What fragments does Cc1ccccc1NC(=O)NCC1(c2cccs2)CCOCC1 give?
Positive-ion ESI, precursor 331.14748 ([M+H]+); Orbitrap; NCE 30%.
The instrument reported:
{"x": [331.14636,230.02670,224.07379,198.09467,181.06815,169.06808,163.08655,163.05757,151.08652,151.05772,137.04196,135.02629,134.06001,129.06969,108.08076,102.12777,97.06477,97.01064,83.04911],
 "intensity": [0.06,0.04,0.07,0.06,0.33,0.02,0.24,0.52,0.20,0.03,0.51,0.57,0.04,0.03,1.00,0.03,0.07,0.09,0.23],
 "annotation": ["C18H23N2O2S+","","C11H14NO2S+","C10H16NOS+","C10H13OS+","C9H13OS+","C9H11N2O+","C10H11S+","C8H11N2O+","C9H11S+","C8H9S+","C8H7S+","C8H8NO+","","C7H10N+","","C6H9O+","C5H5S+","C5H7O+"]}
